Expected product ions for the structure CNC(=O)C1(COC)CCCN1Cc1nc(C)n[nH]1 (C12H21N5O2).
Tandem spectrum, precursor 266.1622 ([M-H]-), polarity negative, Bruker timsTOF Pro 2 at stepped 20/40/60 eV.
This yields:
<peaks>
m/z:266.1624 | rel_int:100
m/z:234.1354 | rel_int:35
m/z:177.1135 | rel_int:11
m/z:171.1135 | rel_int:72
m/z:139.0871 | rel_int:3
m/z:112.0758 | rel_int:6
m/z:111.0672 | rel_int:6
m/z:109.0532 | rel_int:2
m/z:107.0371 | rel_int:4
m/z:95.0493 | rel_int:18
</peaks>
